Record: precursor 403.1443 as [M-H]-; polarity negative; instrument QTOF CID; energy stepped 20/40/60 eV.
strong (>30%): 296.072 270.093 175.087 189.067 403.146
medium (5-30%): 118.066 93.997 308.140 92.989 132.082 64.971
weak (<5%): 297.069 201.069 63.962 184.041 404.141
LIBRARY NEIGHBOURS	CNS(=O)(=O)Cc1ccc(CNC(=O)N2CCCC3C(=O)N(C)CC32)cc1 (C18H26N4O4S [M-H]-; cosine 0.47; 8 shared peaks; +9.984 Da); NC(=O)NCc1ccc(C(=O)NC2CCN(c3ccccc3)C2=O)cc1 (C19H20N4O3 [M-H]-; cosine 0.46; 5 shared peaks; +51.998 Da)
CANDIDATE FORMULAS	C19H24N4O4S (-0.6 ppm), C12H27ClFN6O4P (+2.9 ppm), C19H24ClF3N2O2 (+9.2 ppm); 148 CHNOPSFCl formulas within 10 ppm
FORMULA	C19H24N4O4S
FRAGMENTS	296.072 C12H14N3O4S-, 189.067 C10H9N2O2-, 175.087 C10H11N2O-, 118.066 C8H8N-, 93.997 CH4NO2S-
GROUPS	amide, sulfonamide, urea, benzene ring
NAME	2-[(benzylcarbamoyl)amino]-N-({4-[(methylsulfamoyl)methyl]phenyl}methyl)acetamide
SMILES	CNS(=O)(=O)Cc1ccc(CNC(=O)CNC(=O)NCc2ccccc2)cc1
